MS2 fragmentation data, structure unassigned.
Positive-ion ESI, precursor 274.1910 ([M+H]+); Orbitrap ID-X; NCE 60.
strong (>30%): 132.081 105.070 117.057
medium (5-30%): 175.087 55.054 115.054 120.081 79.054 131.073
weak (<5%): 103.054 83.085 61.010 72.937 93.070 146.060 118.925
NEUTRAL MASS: 273.1841
FRAGMENTS: 175.087 C10H11N2O+; 132.081 C9H10N+; 117.057 C8H7N+; 105.070 C8H9+; 55.054 C4H7+
FORMULA: C16H23N3O
SMILES: O=C(NCc1ccc2c(c1)CNC2)NC1CCCCC1
